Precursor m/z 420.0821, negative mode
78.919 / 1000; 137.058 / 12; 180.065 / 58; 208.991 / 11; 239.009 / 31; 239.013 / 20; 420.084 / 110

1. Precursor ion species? [M-H]-
2. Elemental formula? C20H24BrNO4
3. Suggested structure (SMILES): O=C(O)C1CC12CCN(C(=O)C1(c3cccc(Br)c3)CCOCC1)CC2
4. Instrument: Bruker timsTOF Pro 2
5. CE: 40 eV
6. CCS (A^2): 198.3
